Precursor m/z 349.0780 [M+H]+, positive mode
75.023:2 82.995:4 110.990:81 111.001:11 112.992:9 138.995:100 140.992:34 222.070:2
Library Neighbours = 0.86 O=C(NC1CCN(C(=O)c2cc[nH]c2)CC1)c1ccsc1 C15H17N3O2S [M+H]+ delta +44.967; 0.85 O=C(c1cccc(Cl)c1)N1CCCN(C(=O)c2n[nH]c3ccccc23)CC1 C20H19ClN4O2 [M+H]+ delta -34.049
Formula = C17H17ClN2O2S
Fragments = 138.995 C7H4ClO+, 110.990 C5H3OS+, 82.995 C4H3S+
Groups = amide; benzene ring; piperidine; thiophene; aryl chloride
Smiles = O=C(NC1CCN(C(=O)c2ccccc2Cl)CC1)c1ccsc1
Instrument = Bruker timsTOF Pro 2
Collision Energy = 40 eV
Ccs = 181.5
